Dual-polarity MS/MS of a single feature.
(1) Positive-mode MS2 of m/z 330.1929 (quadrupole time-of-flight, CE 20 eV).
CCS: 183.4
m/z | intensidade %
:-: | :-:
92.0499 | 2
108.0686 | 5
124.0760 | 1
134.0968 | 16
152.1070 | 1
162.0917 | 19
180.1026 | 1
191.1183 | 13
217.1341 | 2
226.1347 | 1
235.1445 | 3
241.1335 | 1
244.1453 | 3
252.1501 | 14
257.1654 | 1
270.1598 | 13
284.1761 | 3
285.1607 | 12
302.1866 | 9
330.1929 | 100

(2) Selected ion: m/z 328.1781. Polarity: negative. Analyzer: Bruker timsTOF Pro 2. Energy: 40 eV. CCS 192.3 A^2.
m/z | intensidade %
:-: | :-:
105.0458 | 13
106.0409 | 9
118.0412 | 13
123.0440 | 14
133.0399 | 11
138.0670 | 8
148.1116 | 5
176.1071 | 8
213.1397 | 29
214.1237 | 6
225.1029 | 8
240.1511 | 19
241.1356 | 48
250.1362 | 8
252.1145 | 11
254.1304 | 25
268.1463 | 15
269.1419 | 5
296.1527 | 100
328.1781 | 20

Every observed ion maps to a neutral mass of 329.1856 from 330.1929 as [M+H]+; 329.1854 from 328.1781 as [M-H]-.
{"formula": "C17H23N5O2", "fragments": "from the [M-H]- precursor, 296.1527 C16H18N5O-; 241.1356 C15H17N2O-; 213.1397 C14H17N2-; 118.0412 C6H4N3-; 105.0458 C6H5N2-", "name": "5-tert-butyl-2-[(3S,4S)-3-methoxy-4-(1H-1,2,3-triazol-4-yl)pyrrolidine-1-carbonyl]pyridine", "smiles": "COC1CN(C(=O)c2ccc(C(C)(C)C)cn2)CC1c1c[nH]nn1"}
